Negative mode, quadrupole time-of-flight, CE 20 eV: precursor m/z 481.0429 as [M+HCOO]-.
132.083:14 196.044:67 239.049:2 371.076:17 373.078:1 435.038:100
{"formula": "C19H21BrN2O3S", "smiles": "CC(Cc1cccc(Br)c1)NC(=O)N1CCS(=O)(=O)c2ccccc2C1"}
